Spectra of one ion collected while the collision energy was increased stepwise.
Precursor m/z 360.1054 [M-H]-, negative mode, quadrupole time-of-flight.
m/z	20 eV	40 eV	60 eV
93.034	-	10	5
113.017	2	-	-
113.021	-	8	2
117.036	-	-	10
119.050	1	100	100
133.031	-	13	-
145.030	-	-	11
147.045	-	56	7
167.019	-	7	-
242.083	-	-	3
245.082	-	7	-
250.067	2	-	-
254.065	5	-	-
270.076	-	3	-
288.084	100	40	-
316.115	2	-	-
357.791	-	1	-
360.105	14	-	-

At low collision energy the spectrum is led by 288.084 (C16H12F2NO2-); at high energy, 119.050 (C8H7O-) takes over.
Question: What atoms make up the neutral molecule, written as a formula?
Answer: C19H17F2NO4
Question: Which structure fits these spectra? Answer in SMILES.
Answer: O=C(O)CCN(Cc1ccc(F)c(F)c1)C(=O)C1Cc2ccccc2O1
Question: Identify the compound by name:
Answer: 3-{N-[(3,4-difluorophenyl)methyl]-1-(2,3-dihydro-1-benzofuran-2-yl)formamido}propanoic acid
